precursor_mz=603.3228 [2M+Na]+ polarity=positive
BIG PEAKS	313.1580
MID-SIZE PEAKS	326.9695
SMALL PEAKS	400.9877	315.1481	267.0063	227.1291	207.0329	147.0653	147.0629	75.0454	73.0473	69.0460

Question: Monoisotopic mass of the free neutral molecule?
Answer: 290.1664
Question: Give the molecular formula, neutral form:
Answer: C13H26N2O3S
Question: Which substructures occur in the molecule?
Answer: amide; sulfone; tertiary amine
Question: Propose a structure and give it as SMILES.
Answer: CCC(C)NC(=O)C(C)N1CCC(C)S(=O)(=O)CC1
Question: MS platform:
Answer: Bruker timsTOF Pro 2
Question: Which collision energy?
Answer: 60 eV
Question: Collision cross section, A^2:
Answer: 234.3
